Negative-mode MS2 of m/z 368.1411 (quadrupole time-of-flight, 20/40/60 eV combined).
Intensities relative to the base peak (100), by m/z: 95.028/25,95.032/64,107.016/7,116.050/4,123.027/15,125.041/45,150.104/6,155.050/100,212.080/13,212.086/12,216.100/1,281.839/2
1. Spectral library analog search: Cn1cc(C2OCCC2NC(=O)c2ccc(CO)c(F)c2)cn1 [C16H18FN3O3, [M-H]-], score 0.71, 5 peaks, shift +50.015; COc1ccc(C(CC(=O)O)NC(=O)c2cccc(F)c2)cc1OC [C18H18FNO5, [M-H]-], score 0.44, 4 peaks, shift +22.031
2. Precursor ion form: [M-H]-
3. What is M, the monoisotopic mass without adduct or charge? 369.1489
4. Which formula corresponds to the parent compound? C20H20FN3O3
5. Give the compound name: 6-fluoro-2,3-dimethoxy-N-{1-[2-(1H-pyrazol-1-yl)phenyl]ethyl}benzamide
6. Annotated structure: COc1ccc(F)c(C(=O)NC(C)c2ccccc2-n2cccn2)c1OC
